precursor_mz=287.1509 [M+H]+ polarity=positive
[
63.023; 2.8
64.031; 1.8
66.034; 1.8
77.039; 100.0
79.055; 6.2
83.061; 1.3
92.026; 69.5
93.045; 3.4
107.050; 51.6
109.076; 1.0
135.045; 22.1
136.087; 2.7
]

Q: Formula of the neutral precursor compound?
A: C15H18N4O2
Q: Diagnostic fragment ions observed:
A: 135.045 = methylenedioxybenzyl or methoxybenzoyl; 77.039 = phenyl
Q: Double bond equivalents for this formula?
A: 9
Q: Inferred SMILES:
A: c1ccc(C(=O)NCCNc2cncc(C)n2)cc1OC
Q: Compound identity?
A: 3-methoxy-N-{2-[(6-methylpyrazin-2-yl)amino]ethyl}benzamide
Q: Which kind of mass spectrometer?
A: Bruker timsTOF Pro 2
Q: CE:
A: 60 eV
Q: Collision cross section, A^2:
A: 169.2
